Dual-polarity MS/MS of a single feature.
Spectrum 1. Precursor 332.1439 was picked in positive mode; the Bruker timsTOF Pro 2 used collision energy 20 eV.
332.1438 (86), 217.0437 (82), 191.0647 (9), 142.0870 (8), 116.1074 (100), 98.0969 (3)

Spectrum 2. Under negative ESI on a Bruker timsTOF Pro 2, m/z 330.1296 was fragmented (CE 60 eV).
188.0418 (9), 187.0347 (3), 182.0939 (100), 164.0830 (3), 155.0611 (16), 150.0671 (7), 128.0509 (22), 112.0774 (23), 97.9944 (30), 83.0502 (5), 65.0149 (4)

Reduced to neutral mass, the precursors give 331.1366 from 332.1439 as [M+H]+; 331.1369 from 330.1296 as [M-H]-.
1. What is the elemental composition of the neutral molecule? C17H21N3O2S
2. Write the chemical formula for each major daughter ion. from the [M-H]- precursor, 188.0418 C10H8N2S-; 112.0774 C6H10NO-; 97.9944 C3H2N2S-; 83.0502 C5H7O-; 65.0149 C3HN2-
3. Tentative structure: c1ccc(Cc2cnc(NC(=O)N3CCCC(CO)C3)s2)cc1
